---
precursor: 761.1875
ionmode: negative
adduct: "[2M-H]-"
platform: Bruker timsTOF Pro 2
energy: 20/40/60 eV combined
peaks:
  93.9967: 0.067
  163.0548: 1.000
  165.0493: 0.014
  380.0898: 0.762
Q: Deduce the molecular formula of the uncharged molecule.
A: C14H18F3N3O4S
Q: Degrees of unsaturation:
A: 6
Q: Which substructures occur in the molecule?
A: sulfonamide; urea; benzene ring; pyrrolidine; trifluoromethyl
Q: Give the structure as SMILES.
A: c1(CNC(=O)N2CCC(S(=O)(=O)NC)C2)ccc(OC(F)(F)F)cc1
